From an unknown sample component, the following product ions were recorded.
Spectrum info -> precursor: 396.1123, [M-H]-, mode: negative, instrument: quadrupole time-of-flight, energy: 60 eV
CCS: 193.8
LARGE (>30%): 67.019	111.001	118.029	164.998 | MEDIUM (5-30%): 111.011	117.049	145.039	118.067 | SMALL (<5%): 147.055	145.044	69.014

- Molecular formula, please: C21H20ClN3O3
- Can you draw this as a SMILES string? c1ccc(CNC(=O)NC(C)c2ccc(Cl)cc2)cc1NC(=O)c1ccco1
